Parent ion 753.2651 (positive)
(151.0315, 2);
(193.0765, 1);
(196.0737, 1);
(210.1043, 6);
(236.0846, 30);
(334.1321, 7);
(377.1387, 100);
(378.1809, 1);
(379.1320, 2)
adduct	[2M+H]+
formula	C18H21ClN4O3
name	N-[(3-carbamoyl-1,2-oxazol-5-yl)methyl]-4-(4-chlorophenyl)-4-methylpiperidine-1-carboxamide
smiles	CC1(c2ccc(Cl)cc2)CCN(C(=O)NCc2cc(C(N)=O)no2)CC1
instrument	Bruker timsTOF Pro 2
collision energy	40 eV
ccs	257.9
